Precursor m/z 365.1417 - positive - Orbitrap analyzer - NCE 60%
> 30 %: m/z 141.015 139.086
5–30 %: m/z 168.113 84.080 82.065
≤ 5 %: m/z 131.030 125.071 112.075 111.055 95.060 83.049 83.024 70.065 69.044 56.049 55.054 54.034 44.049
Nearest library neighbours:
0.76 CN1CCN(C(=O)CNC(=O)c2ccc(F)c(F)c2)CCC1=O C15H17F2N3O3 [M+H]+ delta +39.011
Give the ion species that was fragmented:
[M+H]+
Monoisotopic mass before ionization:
364.1347
Which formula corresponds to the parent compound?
C17H18F2N4O3
Key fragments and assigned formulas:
168.113 C8H14N3O+, 141.015 C7H3F2O+, 139.086 C7H11N2O+, 84.080 C5H10N+, 82.065 C5H8N+
Which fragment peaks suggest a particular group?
84.080 = tetrahydropyridinium (piperidine type)
Note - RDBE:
10
Proposed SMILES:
Cc1noc(C2CCCN(C(=O)CNC(=O)c3ccc(F)c(F)c3)C2)n1
